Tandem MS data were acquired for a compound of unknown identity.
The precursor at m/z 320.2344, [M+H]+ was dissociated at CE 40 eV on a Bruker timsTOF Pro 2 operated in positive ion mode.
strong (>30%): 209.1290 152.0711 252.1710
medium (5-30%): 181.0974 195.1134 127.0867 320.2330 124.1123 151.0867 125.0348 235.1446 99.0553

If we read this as [M+H]+, the neutral should be 320.2344 - 1.0073 = 319.2271 Da.
With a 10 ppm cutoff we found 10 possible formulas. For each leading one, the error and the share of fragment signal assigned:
C15H30FN3O3 0.0 ppm, 13%
C11H29N9S +1.4 ppm, 83%
C18H29N3O2 +3.6 ppm, 100%
C13H30ClN7 +6.3 ppm, 19%
C15H33N3O2S -7.0 ppm, 13%
Assigning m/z 125.0348 as C5H5N2O2+ works for C18H29N3O2; the same peak has no subformula in C11H29N9S.
C18H29N3O2 (+3.6 ppm, RDBE 6) gives the best fit to the product ions.
Given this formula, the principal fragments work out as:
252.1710 C13H22N3O2+, loss of C5H8
209.1290 C11H17N2O2+, loss of C7H13N
195.1134 C10H15N2O2+, loss of C8H15N
181.0974 C9H13N2O2+, loss of C9H17N
152.0711 C8H10NO2+, loss of C10H20N2
Fragment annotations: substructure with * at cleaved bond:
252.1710 *N1CCCN(C(=O)c2cc(C(C)(C)C)on2)CC1
152.0711 *C(=O)c1cc(C(C)(C)C)on1
Verdict: CC(C)(C)c1cc(C(=O)N2CCCN(C3CCCC3)CC2)no1 (formula C18H29N3O2).
Alternative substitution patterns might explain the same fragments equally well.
